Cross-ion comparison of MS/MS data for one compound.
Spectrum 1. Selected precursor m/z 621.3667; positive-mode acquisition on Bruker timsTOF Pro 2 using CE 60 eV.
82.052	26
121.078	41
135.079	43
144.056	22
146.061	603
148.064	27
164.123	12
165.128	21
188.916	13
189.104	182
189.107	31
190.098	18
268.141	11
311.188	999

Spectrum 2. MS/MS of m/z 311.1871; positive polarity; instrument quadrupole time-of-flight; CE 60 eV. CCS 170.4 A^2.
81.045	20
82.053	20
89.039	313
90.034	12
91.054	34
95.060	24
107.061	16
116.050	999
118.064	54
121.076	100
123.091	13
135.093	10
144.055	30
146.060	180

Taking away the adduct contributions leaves 310.1797 from 621.3667 as [2M+H]+; 310.1798 from 311.1871 as [M+H]+.
Question: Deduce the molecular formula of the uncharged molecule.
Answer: C18H22N4O
Question: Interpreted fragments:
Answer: from the [2M+H]+ precursor, 311.188 C18H23N4O+, 189.104 C11H13N2O+, 146.061 C9H8NO+, 135.079 C9H11O+, 121.078 C7H9N2+
Question: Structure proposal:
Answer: COc1ccc(C#N)cc1CN(C)CC1CCc2nccn2C1
Question: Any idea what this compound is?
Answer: 3-{[({5H,6H,7H,8H-imidazo[1,2-a]pyridin-6-yl}methyl)(methyl)amino]methyl}-4-methoxybenzonitrile
